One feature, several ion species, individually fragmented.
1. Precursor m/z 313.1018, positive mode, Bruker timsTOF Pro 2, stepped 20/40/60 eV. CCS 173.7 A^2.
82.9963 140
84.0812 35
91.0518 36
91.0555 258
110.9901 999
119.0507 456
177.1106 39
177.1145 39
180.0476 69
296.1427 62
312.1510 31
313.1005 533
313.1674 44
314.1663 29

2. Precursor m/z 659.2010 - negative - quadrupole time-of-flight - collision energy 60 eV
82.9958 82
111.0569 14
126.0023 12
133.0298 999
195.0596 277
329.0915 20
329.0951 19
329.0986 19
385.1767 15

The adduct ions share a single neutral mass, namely 330.1051 from 313.1018 as [M+H-H2O]+, 330.1041 from 659.2010 as [2M-H]-.
FORMULA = C17H18N2O3S
FRAGMENTS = from the [M+H-H2O]+ precursor, 180.0476 C9H10NOS+; 119.0507 C8H7O+; 110.9901 C5H3OS+; 91.0555 C7H7+; 82.9963 C4H3S+
SMILES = O=C(Cc1ccccc1O)N1CCN(C(=O)c2ccsc2)CC1
